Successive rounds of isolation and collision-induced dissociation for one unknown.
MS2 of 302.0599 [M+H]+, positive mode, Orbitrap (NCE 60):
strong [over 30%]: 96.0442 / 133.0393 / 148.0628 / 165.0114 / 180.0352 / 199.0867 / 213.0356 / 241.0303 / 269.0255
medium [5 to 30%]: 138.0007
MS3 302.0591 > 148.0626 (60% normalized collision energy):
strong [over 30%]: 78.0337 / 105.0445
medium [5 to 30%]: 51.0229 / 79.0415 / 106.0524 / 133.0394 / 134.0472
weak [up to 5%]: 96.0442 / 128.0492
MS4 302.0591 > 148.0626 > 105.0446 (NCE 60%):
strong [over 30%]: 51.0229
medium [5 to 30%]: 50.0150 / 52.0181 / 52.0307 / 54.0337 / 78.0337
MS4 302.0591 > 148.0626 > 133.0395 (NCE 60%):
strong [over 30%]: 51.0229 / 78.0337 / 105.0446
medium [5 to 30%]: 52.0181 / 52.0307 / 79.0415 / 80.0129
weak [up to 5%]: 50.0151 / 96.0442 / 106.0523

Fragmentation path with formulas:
C14H12N3O3S+ -(C6H4NO2S)-> C8H8N2O+ -(C2H3O)-> C6H5N2+
C14H12N3O3S+ -(C6H4NO2S)-> C8H8N2O+ -(CH3)-> C7H5N2O+
FORMULA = C14H11N3O3S
SMILES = COc1ccc2nc(Sc3ncccc3C(=O)O)[nH]c2c1
